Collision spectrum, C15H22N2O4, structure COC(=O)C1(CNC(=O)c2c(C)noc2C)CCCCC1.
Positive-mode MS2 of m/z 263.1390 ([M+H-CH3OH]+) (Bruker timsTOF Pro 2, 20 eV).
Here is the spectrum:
235.145 (100), 124.040 (73), 141.067 (19), 95.086 (10), 263.139 (9), 153.067 (6), 82.030 (4)
CCS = 169.4
